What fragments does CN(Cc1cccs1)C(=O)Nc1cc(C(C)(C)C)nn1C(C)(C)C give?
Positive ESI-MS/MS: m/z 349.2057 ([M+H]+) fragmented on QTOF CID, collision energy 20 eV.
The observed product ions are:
tall: [293.144 [C14H21N4OS+]]
medium: [236.123, 97.012 [C5H5S+], 152.119]
short: [349.207 [C18H29N4OS+]]
